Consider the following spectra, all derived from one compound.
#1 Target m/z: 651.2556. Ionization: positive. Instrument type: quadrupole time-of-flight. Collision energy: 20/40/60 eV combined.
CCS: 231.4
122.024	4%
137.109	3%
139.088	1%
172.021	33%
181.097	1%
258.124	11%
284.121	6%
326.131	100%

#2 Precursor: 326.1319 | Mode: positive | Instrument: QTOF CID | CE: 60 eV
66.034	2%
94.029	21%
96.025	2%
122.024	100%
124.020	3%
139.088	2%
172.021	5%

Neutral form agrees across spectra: 325.1242 from 651.2556 as [2M+H]+, 325.1246 from 326.1319 as [M+H]+.
Formula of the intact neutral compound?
C15H17F2N3O3
Which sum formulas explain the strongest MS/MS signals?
from the [M+H]+ precursor, 172.021 C7H4F2NO2+; 122.024 C6H4NO2+; 94.029 C5H4NO+
Annotated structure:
CC(=O)N1CC2CN(C(=O)c3ccc(OC(F)F)nc3)CC2C1
